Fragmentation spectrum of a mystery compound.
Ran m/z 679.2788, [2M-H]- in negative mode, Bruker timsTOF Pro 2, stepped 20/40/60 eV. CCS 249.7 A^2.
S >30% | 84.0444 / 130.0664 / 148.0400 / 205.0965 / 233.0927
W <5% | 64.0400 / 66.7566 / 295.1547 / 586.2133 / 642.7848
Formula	C19H20N2O4
Smiles	CC1Oc2ccccc2N(CC(=O)N(C)Cc2ccc(O)cc2)C1=O
